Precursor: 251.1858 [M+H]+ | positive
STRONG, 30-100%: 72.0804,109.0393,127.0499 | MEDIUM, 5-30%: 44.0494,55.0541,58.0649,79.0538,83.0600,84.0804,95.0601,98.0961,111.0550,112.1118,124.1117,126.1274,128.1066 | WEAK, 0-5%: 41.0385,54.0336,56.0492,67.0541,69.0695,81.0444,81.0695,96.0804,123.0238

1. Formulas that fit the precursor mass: C12H26O5 (+2.0 ppm), C13H22N4O (-3.3 ppm)
2. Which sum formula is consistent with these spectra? C13H22N4O
3. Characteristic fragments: 84.0804 = tetrahydropyridinium (piperidine type)
4. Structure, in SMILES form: CCN1CCCC(CNC(=O)c2ccn(C)n2)C1
5. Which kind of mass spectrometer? Orbitrap ID-X
6. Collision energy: NCE 60%
